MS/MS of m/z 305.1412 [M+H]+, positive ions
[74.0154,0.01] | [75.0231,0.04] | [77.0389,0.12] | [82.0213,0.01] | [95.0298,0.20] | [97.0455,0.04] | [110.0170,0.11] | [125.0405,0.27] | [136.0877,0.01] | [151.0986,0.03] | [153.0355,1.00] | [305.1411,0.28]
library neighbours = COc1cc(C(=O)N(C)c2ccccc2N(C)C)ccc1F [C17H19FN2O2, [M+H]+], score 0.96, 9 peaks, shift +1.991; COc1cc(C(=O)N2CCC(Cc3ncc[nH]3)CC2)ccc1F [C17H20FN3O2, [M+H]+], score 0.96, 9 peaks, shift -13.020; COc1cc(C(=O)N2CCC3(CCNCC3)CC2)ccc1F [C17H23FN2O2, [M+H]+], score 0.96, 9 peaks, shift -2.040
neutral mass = 304.1336
formula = C15H17FN4O2
fragments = 153.0355 C8H6FO2+; 125.0405 C7H6FO+; 97.0455 C6H6F+; 95.0298 C6H4F+; 77.0389 C6H5+
smiles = Fc1ccc(C(=O)N2CCCCC2c2nc[nH]n2)cc1OC
instrument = Bruker timsTOF Pro 2
collision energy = stepped 20/40/60 eV
ccs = 168.7
